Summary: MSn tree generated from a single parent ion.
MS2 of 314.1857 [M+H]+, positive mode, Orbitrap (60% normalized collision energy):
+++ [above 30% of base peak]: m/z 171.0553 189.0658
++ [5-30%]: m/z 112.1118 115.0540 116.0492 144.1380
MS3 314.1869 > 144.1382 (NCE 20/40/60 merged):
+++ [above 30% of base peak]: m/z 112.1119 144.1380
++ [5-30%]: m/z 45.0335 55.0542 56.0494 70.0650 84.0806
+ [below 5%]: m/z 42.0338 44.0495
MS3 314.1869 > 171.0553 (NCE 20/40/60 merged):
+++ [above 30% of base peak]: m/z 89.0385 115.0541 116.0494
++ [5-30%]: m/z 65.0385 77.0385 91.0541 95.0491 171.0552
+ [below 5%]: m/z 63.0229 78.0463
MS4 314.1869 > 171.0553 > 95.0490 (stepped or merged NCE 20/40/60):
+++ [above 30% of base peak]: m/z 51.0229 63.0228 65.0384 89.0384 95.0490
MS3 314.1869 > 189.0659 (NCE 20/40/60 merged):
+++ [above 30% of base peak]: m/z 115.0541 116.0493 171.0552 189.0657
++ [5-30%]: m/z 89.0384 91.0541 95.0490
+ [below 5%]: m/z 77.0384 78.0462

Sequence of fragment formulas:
C18H24N3O2+ -(C10H6N2O)-> C8H18NO+
C18H24N3O2+ -(C8H17NO)-> C10H7N2O+ -(C4N2)-> C6H7O+
C18H24N3O2+ -(C8H15N)-> C10H9N2O2+
formula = C18H23N3O2
smiles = COCCC1CCN(C(=O)c2cc(-c3ccccc3)n[nH]2)CC1
name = 4-(2-METHOXYETHYL)-1-(3-PHENYL-1H-PYRAZOLE-5-CARBONYL)PIPERIDINE
